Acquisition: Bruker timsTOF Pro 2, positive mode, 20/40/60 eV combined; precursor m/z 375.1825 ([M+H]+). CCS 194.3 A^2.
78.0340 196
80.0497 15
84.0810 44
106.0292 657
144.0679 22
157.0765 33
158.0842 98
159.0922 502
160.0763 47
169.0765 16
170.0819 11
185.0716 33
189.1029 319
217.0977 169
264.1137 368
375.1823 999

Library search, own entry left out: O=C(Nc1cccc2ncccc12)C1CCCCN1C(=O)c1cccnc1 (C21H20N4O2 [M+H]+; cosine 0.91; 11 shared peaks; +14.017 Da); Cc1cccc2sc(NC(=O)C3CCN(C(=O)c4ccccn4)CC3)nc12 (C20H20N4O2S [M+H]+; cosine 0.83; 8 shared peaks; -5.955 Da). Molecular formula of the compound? C22H22N4O2. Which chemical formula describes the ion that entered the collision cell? C22H23N4O2+. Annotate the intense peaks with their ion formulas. 264.1137 C16H14N3O+, 159.0922 C10H11N2+, 106.0292 C6H4NO+. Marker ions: 84.0810 = tetrahydropyridinium (piperidine type). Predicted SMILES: Cc1ccc(NC(=O)C2CCCCN2C(=O)c2cccnc2)c2cccnc12.
